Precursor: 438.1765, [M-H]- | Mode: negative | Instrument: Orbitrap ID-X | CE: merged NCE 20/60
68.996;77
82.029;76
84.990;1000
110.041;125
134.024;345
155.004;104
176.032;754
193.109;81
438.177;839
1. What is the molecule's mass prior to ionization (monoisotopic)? 439.1831
2. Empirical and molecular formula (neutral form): C20H24F3N5O3
3. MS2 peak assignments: 193.109 C9H13N4O-, 134.024 C7H4NO2-, 84.990 CF3O-, 82.029 C4H4NO-, 68.996 CF3-
4. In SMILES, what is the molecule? Cn1nc(C2CCN(CC(=O)Nc3ccc(OC(F)(F)F)cc3)CC2)n(C2CC2)c1=O
